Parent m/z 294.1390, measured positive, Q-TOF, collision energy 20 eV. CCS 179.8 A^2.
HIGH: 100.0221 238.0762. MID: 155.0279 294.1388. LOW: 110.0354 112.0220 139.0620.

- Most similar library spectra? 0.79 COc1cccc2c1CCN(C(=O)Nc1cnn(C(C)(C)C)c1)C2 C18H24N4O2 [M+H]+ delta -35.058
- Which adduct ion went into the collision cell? [M+H]+
- Exact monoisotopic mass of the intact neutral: 293.1310
- Write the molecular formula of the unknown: C13H19N5OS
- Peak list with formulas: 238.0762 C9H12N5OS+; 155.0279 C6H7N2OS+; 139.0620 C5H7N4O+; 110.0354 C4H4N3O+; 100.0221 C4H6NS+
- Name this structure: 1-(1-tert-butyl-1H-pyrazol-4-yl)-3-[(2-methyl-1,3-thiazol-5-yl)methyl]urea
- Can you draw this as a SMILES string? Cc1ncc(CNC(=O)Nc2cnn(C(C)(C)C)c2)s1
